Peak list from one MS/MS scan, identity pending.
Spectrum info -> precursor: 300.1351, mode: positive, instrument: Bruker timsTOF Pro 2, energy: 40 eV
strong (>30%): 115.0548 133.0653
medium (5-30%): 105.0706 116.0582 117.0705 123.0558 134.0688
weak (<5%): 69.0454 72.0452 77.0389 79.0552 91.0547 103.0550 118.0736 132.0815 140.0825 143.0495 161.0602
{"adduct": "[M+H]+", "formula": "C16H17N3O3", "groups": "carboxylic acid; amide; benzene ring; pyrazole", "smiles": "O=C(CCn1cccn1)NC1CC(C(=O)O)c2ccccc21", "name": "3-[3-(1H-pyrazol-1-yl)propanamido]-2,3-dihydro-1H-indene-1-carboxylic acid"}
